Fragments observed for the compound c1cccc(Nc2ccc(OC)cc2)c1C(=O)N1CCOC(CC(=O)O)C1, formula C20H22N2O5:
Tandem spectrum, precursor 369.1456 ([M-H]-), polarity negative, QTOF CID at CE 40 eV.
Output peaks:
-----
(183.0689,999);
(242.0830,159);
(227.0587,77);
(270.1011,63);
(182.0610,42);
(198.0922,32)
-----
